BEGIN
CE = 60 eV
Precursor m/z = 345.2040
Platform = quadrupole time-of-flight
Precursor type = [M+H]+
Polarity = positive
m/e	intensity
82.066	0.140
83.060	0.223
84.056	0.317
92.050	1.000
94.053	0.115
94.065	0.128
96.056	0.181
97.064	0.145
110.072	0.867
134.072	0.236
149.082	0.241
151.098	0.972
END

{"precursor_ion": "C17H25N6O2+", "formula": "C17H24N6O2", "rdbe": "9", "smiles": "COCCN(Cc1cccnc1)C(=O)C1Cn2c(C)nnc2CN1C"}
